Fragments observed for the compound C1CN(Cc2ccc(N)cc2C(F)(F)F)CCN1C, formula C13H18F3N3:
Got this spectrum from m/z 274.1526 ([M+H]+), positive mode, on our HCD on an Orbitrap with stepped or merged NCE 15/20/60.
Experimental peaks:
58.065 5
101.107 68
124.055 2
127.035 3
174.052 100
274.153 26
